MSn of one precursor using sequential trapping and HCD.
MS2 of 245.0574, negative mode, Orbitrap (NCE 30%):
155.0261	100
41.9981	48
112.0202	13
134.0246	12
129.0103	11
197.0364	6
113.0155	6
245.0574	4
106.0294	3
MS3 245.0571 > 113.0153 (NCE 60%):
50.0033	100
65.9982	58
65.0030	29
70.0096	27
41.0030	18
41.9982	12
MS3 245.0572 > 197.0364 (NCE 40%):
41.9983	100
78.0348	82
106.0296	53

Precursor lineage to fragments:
C9H10FN2O5- -(C5H8O4)-> C4H2FN2O-
C9H10FN2O5- -(CH4O2)-> C8H6FN2O3-
adduct: [M-H]-
formula: C9H11FN2O5
class: Pyrimidine 2-deoxyribonucleosides
smiles: O=c1[nH]c(=O)n(C2CC(O)C(CO)O2)cc1F
name: floxuridine
